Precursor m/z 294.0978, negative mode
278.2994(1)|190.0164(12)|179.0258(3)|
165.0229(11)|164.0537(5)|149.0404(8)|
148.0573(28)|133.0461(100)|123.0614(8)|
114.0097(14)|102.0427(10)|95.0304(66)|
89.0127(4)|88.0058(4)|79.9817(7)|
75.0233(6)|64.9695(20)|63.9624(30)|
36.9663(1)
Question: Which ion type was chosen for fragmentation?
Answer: [M-H]-
Question: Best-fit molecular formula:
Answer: C15H18FNO2S
Question: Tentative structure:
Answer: C=CCC1(S(=O)(=O)NC2CCc3cc(F)ccc32)CC1
Question: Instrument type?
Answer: Bruker timsTOF Pro 2
Question: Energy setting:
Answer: 60 eV
Question: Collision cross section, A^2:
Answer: 165.8
